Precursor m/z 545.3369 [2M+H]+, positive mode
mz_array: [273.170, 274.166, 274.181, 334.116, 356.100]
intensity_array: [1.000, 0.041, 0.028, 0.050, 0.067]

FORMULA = C15H20N4O
INSTRUMENT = Bruker timsTOF Pro 2
COLLISION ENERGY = 20 eV
CCS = 233.4
